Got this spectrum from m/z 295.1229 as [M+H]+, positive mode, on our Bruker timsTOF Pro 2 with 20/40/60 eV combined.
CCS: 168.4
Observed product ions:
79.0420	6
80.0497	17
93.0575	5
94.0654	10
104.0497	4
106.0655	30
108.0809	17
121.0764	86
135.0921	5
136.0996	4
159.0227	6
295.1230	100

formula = C13H18N4O2S
groups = sulfonamide, pyridine, pyrazole
smiles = Cc1c(S(=O)(=O)N(C)C(C)c2cccnc2)cnn1C
